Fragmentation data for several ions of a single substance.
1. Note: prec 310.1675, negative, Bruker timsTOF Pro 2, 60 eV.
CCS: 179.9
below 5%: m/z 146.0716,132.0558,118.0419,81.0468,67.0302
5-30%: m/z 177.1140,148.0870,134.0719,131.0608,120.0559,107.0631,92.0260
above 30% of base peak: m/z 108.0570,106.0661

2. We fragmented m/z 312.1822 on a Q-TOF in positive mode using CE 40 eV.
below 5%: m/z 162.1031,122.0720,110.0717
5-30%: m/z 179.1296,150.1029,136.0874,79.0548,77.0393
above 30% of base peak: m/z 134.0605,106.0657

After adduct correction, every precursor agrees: 311.1748 from 310.1675 as [M-H]-; 311.1749 from 312.1822 as [M+H]+.
formula	C17H21N5O
fragments	from the [M-H]- precursor, 131.0608 C8H7N2-; 120.0559 C6H6N3-; 108.0570 C5H6N3-; 106.0661 C7H8N-; 92.0260 C4H2N3-
smiles	Nc1nccc(C2CCCN(C(=O)c3cc[nH]c3C3CC3)C2)n1
